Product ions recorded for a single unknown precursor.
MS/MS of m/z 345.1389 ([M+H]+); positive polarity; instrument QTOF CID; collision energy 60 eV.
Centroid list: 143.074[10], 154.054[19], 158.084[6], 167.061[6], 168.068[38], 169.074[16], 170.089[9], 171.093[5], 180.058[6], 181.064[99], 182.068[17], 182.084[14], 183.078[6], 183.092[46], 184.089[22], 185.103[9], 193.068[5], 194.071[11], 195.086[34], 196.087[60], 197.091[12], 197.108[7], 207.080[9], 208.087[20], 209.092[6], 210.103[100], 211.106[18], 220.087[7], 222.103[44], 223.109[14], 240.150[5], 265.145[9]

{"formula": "C17H20N4O2S", "smiles": "Cc1cccc2c(N3CCC(NS(C)(=O)=O)CC3)c(C#N)cnc12", "name": "N-[1-(3-cyano-8-methylquinolin-4-yl)piperidin-4-yl]methanesulfonamide"}
